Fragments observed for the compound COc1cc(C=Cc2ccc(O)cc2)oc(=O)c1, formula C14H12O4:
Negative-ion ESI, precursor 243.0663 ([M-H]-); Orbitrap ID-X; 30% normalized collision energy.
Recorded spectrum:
119.0495 27
123.0445 17
143.0495 100
167.0495 22
199.0756 73
228.0419 32
243.0653 70
